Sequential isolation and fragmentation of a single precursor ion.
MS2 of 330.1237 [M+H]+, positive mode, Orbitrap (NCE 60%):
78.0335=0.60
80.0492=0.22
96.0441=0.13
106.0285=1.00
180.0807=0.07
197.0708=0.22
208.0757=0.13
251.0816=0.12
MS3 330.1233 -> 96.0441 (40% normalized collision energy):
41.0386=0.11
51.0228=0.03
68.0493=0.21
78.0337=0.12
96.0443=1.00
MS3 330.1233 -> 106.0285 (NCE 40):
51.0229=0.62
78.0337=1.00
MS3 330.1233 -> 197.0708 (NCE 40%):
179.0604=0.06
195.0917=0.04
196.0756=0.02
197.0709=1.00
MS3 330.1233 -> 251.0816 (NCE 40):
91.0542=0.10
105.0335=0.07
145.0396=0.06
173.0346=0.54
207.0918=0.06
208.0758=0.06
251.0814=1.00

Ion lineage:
C20H16N3O2+ -(C14H12N2O)-> C6H4NO+
C20H16N3O2+ -(C8H7NO)-> C12H9N2O+
C20H16N3O2+ -(C5H5N)-> C15H11N2O2+
- Molecular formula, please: C20H15N3O2
- Structure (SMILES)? O=C(Nc1ccc(N2Cc3ccccc3C2=O)cc1)c1cccnc1
- What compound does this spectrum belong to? N-[4-(1-oxo-1,3-dihydro-2H-isoindol-2-yl)phenyl]nicotinamide
